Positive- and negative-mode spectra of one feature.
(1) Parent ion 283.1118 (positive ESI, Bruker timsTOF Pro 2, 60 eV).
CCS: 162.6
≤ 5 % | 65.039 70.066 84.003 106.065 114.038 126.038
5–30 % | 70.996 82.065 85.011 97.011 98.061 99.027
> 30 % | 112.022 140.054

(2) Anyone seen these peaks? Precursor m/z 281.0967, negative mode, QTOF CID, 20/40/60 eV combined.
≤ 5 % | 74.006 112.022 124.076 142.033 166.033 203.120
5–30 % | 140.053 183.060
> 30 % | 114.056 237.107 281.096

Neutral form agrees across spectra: 282.1045 from 283.1118 as [M+H]+, 282.1040 from 281.0967 as [M-H]-.
Formula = C13H18N2O3S
Fragments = from the [M+H]+ precursor, 140.054 C7H10NS+; 112.022 C5H6NS+; 98.061 C5H8NO+; 97.011 C5H5S+; 82.065 C5H8N+
Smiles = OC(=O)C1CCN(C(=O)CCCc2csc(C)n2)C1
